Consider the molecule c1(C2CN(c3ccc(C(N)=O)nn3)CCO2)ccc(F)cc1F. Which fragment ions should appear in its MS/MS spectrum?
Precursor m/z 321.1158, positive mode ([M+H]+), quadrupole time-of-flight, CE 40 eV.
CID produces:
165.078/100%
122.072/49%
127.036/33% <C7H5F2+>
163.062/22%
277.089/21% <C13H11F2N4O+>
303.106/17% <C15H13F2N4O+>
120.056/15%
177.052/15%
321.116/13% <C15H15F2N4O2+>
154.048/12% <C8H6F2N+>
95.061/11%
276.084/11%
205.058/11%
232.069/10% <C12H8F2N3+>
256.076/10%
79.030/10%
139.036/10% <C8H5F2+>
275.074/9% <C13H9F2N4O+>
148.051/9%
164.045/8% <C7H6N3O2+>
